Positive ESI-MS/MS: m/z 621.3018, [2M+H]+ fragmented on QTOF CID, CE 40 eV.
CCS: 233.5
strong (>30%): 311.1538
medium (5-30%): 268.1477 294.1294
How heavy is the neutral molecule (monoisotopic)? 310.1463. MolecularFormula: C14H22N4O2S. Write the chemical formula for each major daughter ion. 311.1538 C14H23N4O2S+; 268.1477 C13H22N3OS+. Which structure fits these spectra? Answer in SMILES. CC(C)(C)c1nc(C(=O)N2CCCN(C(N)=O)CC2)cs1.
